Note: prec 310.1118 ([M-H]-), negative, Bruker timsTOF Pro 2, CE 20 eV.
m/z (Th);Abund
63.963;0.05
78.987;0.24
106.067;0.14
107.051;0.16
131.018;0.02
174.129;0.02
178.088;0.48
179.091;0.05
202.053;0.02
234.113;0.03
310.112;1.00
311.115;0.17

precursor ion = C15H20NO4S-
formula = C15H21NO4S
rdbe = 6
groups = amide; benzene ring
smiles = N(C(=O)C(C)Oc1cccc(C)c1)C1(C)CCS(=O)(=O)C1
name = N-(3-methyl-1,1-dioxo-1lambda6-thiolan-3-yl)-2-(3-methylphenoxy)propanamide
